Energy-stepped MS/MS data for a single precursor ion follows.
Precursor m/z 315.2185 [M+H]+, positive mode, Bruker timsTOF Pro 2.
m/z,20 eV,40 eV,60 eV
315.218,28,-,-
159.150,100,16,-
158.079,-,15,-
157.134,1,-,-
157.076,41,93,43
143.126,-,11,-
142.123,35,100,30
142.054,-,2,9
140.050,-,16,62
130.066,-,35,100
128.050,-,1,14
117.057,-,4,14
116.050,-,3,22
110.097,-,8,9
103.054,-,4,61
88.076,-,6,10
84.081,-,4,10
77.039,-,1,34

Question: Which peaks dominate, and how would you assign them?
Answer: 159.150 C8H19N2O+; 157.076 C10H9N2+; 142.123 C8H16NO+; 140.050 C10H6N+; 128.050 C9H6N+; 88.076 C4H10NO+; 77.039 C6H5+
Question: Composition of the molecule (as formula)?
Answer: C18H26N4O
Question: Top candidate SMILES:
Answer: COCCN1CCC(NCc2c[nH]nc2-c2ccccc2)CC1
